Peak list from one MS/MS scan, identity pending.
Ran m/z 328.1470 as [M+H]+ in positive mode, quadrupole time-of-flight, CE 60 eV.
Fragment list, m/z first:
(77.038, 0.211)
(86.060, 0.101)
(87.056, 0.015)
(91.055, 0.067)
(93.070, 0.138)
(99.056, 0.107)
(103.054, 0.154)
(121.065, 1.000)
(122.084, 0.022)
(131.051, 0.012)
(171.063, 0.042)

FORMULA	C15H19F2N3O3
SMILES	CC(NC(=O)N1CCNC(=O)CC1)c1ccc(OC(F)F)cc1
